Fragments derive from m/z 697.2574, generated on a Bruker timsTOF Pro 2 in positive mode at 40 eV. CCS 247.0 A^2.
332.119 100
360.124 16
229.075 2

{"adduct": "[2M+Na]+", "formula": "C18H16FN5O", "rdbe": "13"}
